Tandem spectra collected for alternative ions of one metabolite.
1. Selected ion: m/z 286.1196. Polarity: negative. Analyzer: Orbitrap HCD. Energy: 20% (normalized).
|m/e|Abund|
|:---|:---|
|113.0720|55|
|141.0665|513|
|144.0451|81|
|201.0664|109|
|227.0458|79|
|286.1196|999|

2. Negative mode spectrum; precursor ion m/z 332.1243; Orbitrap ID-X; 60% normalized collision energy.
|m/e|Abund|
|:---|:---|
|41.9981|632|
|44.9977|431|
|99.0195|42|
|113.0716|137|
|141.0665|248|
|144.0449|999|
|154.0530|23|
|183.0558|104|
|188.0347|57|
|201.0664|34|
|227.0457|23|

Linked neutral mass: 287.1269 from 286.1196 as [M-H]-, 287.1261 from 332.1243 as [M+HCOO]-
{"formula": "C15H17N3O3", "fragments": "from the [M-H]- precursor, 227.0458 C12H7N2O3-; 201.0664 C11H9N2O2-; 144.0451 C9H6NO-; 141.0665 C6H9N2O2-; 113.0720 C5H9N2O-", "smiles": "CC(C)NC(=O)CNC(=O)c1ccnc(-c2ccco2)c1"}
